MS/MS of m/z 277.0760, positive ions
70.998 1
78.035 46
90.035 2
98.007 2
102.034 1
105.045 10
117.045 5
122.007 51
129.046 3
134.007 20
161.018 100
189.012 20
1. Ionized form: [M+H]+
2. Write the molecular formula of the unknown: C12H12N4O2S
3. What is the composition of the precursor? C12H13N4O2S+
4. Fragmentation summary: 189.012 C9H5N2OS+; 161.018 C8H5N2S+; 78.035 C5H4N+
5. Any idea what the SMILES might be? n1c(C(=O)NCC(=O)NC)csc1-c1ccccn1
6. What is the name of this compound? N-methyl-2-{[2-(pyridin-2-yl)-1,3-thiazol-4-yl]formamido}acetamide
7. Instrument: Bruker timsTOF Pro 2
8. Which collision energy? 60 eV
9. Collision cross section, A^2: 156.6
